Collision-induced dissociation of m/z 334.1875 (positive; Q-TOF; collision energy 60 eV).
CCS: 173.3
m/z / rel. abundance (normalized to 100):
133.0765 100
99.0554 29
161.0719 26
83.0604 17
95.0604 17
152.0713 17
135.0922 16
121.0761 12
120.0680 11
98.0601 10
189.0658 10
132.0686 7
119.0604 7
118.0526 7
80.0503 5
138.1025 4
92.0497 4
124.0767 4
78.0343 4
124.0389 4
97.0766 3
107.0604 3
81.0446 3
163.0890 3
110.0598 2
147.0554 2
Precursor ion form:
[M+H]+
Neutral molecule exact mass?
333.1801
Best-matching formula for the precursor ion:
C16H24N5O3+
Major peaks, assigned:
161.0719 C9H9N2O+, 152.0713 C8H10NO2+, 135.0922 C8H11N2+, 133.0765 C8H9N2+, 121.0761 C7H9N2+, 99.0554 C4H7N2O+, 95.0604 C5H7N2+, 83.0604 C4H7N2+
Provide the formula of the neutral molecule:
C16H23N5O3
Determine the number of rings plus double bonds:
8
Which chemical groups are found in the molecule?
amide, lactam, piperazine, imidazole
Compound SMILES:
C(C)N1C(=O)CCC(C(=O)N2CCNC(=O)C2)C1c1nccn1C
